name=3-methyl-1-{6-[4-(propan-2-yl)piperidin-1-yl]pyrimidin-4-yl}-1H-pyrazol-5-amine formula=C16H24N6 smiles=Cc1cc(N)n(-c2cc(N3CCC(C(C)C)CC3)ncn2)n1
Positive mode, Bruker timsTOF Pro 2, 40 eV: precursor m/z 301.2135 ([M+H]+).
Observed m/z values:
Major, 30-100%	301.214 [C16H25N6+]
Moderate, 5-30%	126.129 [C8H16N+], 149.083, 177.114, 203.105 [C9H11N6+], 220.168, 260.187
Ion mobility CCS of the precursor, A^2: 178.3
